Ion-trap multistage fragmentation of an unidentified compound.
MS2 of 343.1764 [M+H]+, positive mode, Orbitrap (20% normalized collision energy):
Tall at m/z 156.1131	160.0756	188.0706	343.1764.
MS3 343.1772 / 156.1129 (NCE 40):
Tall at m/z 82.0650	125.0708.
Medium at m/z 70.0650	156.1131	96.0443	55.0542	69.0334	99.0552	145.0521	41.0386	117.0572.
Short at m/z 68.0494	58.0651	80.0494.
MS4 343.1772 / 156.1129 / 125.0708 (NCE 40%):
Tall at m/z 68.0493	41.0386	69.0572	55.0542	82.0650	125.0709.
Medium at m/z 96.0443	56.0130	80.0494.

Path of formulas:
C18H23N4O3+, minus C11H9NO2 gives C7H14N3O+, minus CH5N gives C6H9N2O+
Formula: C18H22N4O3
Smiles: COc1ccc2[nH]cc(CC(=O)N3CCC4C(C3)NC(=O)N4C)c2c1
